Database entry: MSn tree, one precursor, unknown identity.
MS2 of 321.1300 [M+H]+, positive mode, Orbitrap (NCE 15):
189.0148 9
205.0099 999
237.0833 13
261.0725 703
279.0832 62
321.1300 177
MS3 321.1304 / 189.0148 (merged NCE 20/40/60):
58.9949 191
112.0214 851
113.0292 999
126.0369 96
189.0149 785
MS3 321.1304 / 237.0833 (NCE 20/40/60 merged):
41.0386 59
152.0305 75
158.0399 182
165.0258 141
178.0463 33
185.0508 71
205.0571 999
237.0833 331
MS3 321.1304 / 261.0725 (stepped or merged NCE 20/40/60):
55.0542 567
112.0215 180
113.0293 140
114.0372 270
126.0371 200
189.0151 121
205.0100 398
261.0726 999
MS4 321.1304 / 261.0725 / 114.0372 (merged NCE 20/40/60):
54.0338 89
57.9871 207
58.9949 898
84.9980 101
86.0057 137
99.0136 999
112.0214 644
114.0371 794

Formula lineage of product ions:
C13H25N2O3S2+, minus C7H16O2 gives C6H9N2OS2+
C13H25N2O3S2+, minus C3H8O gives C10H17N2O2S2+, minus C5H9NO2S gives C5H8NS+
- What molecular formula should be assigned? C13H24N2O3S2
- Structure, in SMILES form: CC(C)OC(C)(C)CS(=O)(=O)NCC(C)c1nccs1
